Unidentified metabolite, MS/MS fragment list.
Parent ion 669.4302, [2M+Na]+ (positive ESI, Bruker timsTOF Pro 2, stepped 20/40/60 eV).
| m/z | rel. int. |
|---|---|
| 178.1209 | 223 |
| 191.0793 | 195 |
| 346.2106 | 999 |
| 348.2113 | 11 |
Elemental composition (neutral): C17H29N3O3
Structure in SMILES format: CC(=O)N1CCC(NC(=O)NC2(CO)CC3CCC2CC3)CC1
